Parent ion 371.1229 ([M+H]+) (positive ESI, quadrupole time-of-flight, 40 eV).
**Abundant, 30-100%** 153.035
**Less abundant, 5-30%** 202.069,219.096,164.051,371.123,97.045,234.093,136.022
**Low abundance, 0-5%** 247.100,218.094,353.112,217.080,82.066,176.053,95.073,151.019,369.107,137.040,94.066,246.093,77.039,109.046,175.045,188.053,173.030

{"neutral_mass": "370.1151", "fragments": "219.096 C12H15N2S+, 202.069 C12H12NS+, 164.051 C9H7FNO+, 153.035 C8H6FO2+, 97.045 C6H6F+", "formula": "C20H19FN2O2S", "rdbe": "12", "groups": "carboxylic acid; tertiary amine; benzene ring; piperidine; thiazole; aryl fluoride", "smiles": "c12ccccc1sc(C1CCN(Cc3ccc(F)cc3C(=O)O)CC1)n2"}
